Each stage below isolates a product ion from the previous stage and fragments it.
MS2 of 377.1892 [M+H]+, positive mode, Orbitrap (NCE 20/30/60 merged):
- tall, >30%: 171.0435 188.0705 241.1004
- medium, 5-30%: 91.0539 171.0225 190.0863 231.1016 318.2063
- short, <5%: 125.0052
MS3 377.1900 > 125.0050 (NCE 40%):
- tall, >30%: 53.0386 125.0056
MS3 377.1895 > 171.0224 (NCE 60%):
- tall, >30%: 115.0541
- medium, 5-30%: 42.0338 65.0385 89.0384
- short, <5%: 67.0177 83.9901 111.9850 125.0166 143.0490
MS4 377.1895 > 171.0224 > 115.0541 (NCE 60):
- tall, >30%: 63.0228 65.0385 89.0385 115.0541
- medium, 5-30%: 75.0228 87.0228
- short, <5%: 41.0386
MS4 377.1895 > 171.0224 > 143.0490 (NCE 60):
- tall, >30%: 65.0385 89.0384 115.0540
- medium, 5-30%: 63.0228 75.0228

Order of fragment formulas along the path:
C20H29N2O3S+ -(C14H22O)-> C6H7N2O2S+
1. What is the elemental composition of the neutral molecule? C20H28N2O3S
2. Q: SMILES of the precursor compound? CCCCCOC(=O)C1=C(C)NC(=S)NC1c1ccccc1OCCC
